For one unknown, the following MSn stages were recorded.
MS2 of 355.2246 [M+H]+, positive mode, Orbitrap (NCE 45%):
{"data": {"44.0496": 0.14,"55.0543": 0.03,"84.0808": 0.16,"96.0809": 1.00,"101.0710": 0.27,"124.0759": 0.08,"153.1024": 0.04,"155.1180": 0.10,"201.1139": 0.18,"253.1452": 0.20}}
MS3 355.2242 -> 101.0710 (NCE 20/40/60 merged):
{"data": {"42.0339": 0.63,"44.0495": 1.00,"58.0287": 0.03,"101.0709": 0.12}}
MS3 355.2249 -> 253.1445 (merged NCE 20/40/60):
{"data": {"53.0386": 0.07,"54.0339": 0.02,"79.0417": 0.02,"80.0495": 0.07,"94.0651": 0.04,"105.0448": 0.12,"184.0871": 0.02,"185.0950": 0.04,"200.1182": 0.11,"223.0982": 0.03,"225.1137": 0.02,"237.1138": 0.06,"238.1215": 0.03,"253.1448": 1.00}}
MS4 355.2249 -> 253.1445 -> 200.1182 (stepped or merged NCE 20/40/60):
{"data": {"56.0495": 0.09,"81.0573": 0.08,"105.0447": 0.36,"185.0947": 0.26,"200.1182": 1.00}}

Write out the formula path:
C19H27N6O+ -(C15H18N4)-> C4H9N2O+
C19H27N6O+ -(C4H10N2O)-> C15H17N4+ -(C3H3N)-> C12H14N3+
{"formula": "C19H26N6O", "smiles": "CCc1cc(NC2CCN(CC(=O)NC)CC2)nc(-c2ccncc2)n1"}
